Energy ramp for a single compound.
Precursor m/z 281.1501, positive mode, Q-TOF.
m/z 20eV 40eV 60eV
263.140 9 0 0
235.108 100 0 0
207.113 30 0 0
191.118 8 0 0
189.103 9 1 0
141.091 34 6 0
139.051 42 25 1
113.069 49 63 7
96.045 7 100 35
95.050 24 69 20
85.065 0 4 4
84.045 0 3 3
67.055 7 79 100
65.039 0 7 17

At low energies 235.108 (C12H15N2O3+) dominates the spectrum; 67.055 (C5H7+) does so at high energies.
adduct: [M+H]+
formula: C14H20N2O4
smiles: CCOC(=O)C1(C(=O)NCc2cc(C)on2)CCCC1
